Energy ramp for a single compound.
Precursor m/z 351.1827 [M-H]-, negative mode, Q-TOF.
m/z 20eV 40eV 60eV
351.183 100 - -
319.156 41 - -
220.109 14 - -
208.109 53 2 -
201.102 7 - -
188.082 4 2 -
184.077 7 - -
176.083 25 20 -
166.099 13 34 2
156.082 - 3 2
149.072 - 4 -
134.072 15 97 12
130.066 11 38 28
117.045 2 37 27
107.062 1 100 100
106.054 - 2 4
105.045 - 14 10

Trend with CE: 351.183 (C20H23N4O2-) dominant early, 107.062 (C6H7N2-) dominant late.
Q: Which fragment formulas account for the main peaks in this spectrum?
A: 319.156 C19H19N4O-; 220.109 C11H14N3O2-; 208.109 C10H14N3O2-; 176.083 C9H10N3O-; 166.099 C8H12N3O-; 134.072 C7H8N3-; 130.066 C9H8N-; 117.045 C7H5N2-
Q: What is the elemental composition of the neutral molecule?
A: C20H24N4O2
Q: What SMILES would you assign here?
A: COC1CC(c2ncc[nH]2)N(C(=O)CCc2c[nH]c3c(C)cccc23)C1
